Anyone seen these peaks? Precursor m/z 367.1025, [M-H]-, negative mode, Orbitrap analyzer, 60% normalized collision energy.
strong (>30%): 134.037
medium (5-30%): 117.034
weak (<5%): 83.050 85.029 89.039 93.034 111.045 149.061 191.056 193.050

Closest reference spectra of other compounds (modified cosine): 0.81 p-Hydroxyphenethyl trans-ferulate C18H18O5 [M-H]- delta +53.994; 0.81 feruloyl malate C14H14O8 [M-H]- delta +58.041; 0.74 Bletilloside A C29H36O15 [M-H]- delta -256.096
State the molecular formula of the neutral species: C17H20O9
Main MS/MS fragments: 134.037 C8H6O2-; 117.034 C8H5O-; 89.039 C7H5-
Which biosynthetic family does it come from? Shikimates and Phenylpropanoids > Phenylpropanoids (C6-C3) > Cinnamic acids and derivatives
Inferred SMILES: COc1cc(C=CC(=O)OC2CC(O)(C(=O)O)CC(O)C2O)ccc1O
Isolated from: Coffea canephora, Artemisia annua, among others
